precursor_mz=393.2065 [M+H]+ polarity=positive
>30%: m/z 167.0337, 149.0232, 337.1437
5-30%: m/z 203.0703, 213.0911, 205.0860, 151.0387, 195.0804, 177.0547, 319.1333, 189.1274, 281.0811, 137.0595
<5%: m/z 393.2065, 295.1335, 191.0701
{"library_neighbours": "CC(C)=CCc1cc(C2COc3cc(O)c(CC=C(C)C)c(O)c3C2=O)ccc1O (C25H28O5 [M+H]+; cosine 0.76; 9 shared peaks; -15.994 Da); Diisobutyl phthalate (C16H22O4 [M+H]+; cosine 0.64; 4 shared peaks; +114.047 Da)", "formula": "C25H28O4", "fragments": "337.1437 C21H21O4+, 213.0911 C14H13O2+, 205.0860 C12H13O3+, 203.0703 C12H11O3+, 195.0804 C14H11O+, 177.0547 C10H9O3+, 151.0387 C8H7O3+, 149.0232 C8H5O3+", "neutral_losses": "C4H8 (butene) to 337.1437", "class": "Phenylpropanoids and polyketides / Flavonoids", "name": "Glabrol", "smiles": "CC(C)=CCc1c(O)ccc2c1OC(c1ccc(O)c(CC=C(C)C)c1)CC2=O", "reported_from": "Glycyrrhiza glabra, Sophora jaubertii and others", "instrument": "Orbitrap ID-X", "collision_energy": "30% (normalized)"}
